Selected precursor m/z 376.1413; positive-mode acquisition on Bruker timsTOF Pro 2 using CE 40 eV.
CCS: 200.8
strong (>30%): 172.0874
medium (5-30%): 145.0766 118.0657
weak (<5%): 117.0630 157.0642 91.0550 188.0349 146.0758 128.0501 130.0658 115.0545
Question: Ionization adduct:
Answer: [M+H]+
Question: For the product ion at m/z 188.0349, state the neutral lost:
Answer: C10H12N4
Question: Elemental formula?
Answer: C20H17N5O3
Question: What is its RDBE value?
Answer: 15
Question: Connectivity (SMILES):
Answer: CC(NC(=O)c1ccc2c(c1)C(=O)N(C)C2=O)c1ccc(-n2cncn2)cc1
